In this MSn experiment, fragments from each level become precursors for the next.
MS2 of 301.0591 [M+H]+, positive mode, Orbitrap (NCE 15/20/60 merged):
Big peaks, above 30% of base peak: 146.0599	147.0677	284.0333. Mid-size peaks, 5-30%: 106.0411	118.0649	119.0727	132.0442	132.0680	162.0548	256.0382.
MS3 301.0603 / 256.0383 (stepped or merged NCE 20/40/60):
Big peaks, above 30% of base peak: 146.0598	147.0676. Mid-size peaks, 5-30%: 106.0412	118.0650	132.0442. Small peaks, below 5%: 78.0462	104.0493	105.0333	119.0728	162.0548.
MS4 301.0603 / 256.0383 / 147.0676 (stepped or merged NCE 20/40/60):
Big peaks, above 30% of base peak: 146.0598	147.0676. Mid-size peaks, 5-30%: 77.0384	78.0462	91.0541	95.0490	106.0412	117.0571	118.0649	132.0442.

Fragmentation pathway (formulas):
C10H13N4O5S+, minus CH3NO gives C9H10N3O4S+, minus HN2O3S gives C9H9NO+
Question: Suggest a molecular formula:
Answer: C10H12N4O5S
Question: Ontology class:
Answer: Organoheterocyclic compounds / Indoles and derivatives
Question: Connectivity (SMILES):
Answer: Oc1cc2c(cc1N=NC(N)=O)CC(S(=O)(=O)O)N2C
Question: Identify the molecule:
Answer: Carbazochrome sulfonic acid
